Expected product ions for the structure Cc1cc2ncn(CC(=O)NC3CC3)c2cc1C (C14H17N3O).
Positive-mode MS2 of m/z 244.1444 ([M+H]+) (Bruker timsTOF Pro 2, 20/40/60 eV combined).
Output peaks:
244.145	100	C14H18N3O+
159.092	55	C10H11N2+
147.092	40	C9H11N2+
131.061	9	C8H7N2+
187.087	8	C11H11N2O+
145.076	7	C9H9N2+
105.070	4
144.068	4	C9H8N2+
117.057	3
77.039	3	C6H5+
120.081	2
215.106	2	C12H13N3O+
91.054	2
